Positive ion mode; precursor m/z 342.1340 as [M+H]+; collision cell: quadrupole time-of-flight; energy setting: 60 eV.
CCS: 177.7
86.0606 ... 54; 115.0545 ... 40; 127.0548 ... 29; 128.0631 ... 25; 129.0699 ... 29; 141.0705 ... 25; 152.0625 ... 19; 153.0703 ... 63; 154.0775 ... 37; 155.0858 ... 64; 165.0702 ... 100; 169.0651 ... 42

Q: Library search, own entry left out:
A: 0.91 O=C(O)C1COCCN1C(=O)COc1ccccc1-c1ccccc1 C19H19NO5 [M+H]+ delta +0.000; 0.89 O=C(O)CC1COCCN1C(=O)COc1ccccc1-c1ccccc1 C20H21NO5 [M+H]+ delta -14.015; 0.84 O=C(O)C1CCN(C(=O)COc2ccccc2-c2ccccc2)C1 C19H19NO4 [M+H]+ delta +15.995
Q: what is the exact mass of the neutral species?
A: 341.1263
Q: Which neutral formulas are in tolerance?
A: C12H25ClN3O4P (-1.2 ppm), C19H19NO5 (+1.2 ppm), C13H20N5O4P (+4.2 ppm), C20H20FNOS (+5.2 ppm), C12H24NO8P (+8.1 ppm); 61 CHNOPSFCl formulas within 10 ppm
Q: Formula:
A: C19H19NO5
Q: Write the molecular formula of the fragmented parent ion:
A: C19H20NO5+
Q: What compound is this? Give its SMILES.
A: O=C(O)C1CN(C(=O)COc2ccccc2-c2ccccc2)CCO1
